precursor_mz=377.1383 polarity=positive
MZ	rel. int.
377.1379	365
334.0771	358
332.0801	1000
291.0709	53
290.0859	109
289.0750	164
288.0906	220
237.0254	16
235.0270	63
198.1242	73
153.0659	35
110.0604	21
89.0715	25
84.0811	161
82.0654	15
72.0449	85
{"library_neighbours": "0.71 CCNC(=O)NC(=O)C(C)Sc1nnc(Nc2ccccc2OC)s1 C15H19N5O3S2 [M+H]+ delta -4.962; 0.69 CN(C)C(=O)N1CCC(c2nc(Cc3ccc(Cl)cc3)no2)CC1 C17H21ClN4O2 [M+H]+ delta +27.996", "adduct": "[M+H]+", "neutral_mass": "376.1302", "formula": "C18H21ClN4O3", "precursor_ion": "C18H22ClN4O3+", "fragments": "332.0801 C16H15ClN3O3+; 289.0750 C15H14ClN2O2+; 288.0906 C15H15ClN3O+; 235.0270 C11H8ClN2O2+; 198.1242 C9H16N3O2+; 153.0659 C7H9N2O2+; 84.0811 C5H10N+; 72.0449 C3H6NO+", "groups": "amide, urea, benzene ring, piperidine, aryl chloride", "name": "1-{1-[5-(3-chlorophenyl)-1,2-oxazole-3-carbonyl]piperidin-4-yl}-3,3-dimethylurea", "smiles": "CN(C)C(=O)NC1CCN(C(=O)c2cc(-c3cccc(Cl)c3)on2)CC1", "instrument": "Bruker timsTOF Pro 2", "collision_energy": "20 eV", "ccs": "191.5"}
